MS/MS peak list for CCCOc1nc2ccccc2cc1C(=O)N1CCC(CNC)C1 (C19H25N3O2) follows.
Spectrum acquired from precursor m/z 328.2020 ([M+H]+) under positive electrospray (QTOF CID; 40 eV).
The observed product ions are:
115.1234 [2] <C6H15N2+> / 116.0503 [9] <C8H6N+> / 128.0503 [15] <C9H6N+> / 156.0456 [8] <C10H6NO+> / 158.0613 [6] <C10H8NO+> / 168.0815 [6] <C12H10N+> / 170.0611 [2] <C11H8NO+> / 172.0405 [95] <C10H6NO2+> / 174.0561 [100] <C10H8NO2+> / 186.0927 [9] <C12H12NO+> / 190.0511 [2] / 212.0712 [2] <C13H10NO2+> / 214.0874 [55] <C13H12NO2+>
CCS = 179.1
